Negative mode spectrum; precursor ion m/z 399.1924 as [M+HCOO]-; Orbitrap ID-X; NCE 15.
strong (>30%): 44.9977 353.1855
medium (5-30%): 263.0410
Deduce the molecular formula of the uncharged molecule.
C21H26N2O3
Predicted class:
Alkaloids and derivatives > Yohimbine alkaloids
Natural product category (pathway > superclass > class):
Alkaloids > Tryptophan alkaloids
What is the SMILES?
COC(=O)C1C(O)CCC2CN3CCc4c([nH]c5ccccc45)C3CC21
Which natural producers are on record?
Catharanthus roseus, Rauvolfia serpentina, among others
